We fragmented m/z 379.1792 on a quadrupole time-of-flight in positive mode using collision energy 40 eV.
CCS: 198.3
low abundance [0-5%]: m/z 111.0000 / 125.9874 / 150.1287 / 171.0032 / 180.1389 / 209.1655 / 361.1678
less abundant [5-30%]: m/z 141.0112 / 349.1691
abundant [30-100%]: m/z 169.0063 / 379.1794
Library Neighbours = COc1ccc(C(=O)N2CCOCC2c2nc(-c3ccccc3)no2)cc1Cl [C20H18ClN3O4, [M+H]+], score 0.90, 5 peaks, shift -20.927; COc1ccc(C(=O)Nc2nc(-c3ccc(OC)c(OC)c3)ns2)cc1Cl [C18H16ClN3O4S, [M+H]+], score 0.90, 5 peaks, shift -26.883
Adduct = [M+H]+
Formula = C20H27ClN2O3
Smiles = CCN1CC2(CCN(C(=O)c3ccc(Cl)c(OC)c3)CC2)C2COCC21
